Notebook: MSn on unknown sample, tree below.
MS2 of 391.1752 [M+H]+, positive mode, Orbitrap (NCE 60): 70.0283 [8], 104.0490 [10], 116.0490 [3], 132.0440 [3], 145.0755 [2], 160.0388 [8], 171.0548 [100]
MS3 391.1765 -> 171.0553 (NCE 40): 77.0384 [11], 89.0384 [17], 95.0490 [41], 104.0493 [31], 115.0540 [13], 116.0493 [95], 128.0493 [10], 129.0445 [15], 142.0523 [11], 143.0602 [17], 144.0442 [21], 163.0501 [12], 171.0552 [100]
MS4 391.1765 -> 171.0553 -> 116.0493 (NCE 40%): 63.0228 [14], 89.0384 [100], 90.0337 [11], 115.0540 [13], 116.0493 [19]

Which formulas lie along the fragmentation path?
C22H23N4O3+ -(C12H16N2O2)-> C10H7N2O+ -(C2HNO)-> C8H6N+
Question: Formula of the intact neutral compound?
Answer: C22H22N4O3
Question: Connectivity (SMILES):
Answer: c1ccc(NC(=O)c2cnn(-c3ccccc3)c2)c(C)c1C(=O)N1CCOCC1
